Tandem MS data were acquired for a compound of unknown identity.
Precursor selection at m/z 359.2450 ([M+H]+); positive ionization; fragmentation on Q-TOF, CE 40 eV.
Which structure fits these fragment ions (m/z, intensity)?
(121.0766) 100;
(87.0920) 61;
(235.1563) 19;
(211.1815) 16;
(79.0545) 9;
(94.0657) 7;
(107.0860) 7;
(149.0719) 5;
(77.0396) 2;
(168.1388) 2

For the [M+H]+ case the neutral comes to 359.2450 - 1.0073 = 358.2377 Da.
Filtering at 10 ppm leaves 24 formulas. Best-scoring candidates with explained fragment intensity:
C17H31FN4O3 -0.8 ppm, 89%
C18H35N2O3P -2.3 ppm, 90%
C20H30N4O2 +2.4 ppm, 99%
C13H27FN10O +6.7 ppm, 99%
Tie-break: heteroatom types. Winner C20H30N4O2 (+2.4 ppm, RDBE 8); runner-up C13H27FN10O needs more element kinds.
Fragment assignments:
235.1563 C12H19N4O+, loss of C8H12O
211.1815 C12H23N2O+, loss of C8H8N2O
121.0766 C7H9N2+, loss of C13H22N2O2
87.0920 C4H11N2+, loss of C16H20N2O2
79.0545 C6H7+, loss of C14H24N4O2
Rough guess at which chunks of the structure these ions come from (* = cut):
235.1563 *N1CCN(C(=O)C2CCc3[nH]ncc3C2)CC1
211.1815 *N1CCN(C(=O)CCC2CCCC2)CC1
121.0766 *C1CCc2[nH]ncc2C1
87.0920 *N1CCN(*)CC1
The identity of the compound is C1CN(C(=O)CCC2CCCC2)CCN1C(=O)C1CCc2[nH]ncc2C1, formula C20H30N4O2.
